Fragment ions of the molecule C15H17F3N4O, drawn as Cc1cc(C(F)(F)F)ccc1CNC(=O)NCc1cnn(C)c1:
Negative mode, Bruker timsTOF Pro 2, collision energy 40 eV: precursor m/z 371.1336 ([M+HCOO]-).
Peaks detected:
m/z	Relative intensity %	label
81.048	5
148.054	2
153.077	8	C6H9N4O-
159.043	100	C8H6F3-
168.062	59	C9H8F2N-
186.053	2	C9H7F3N-
194.081	3
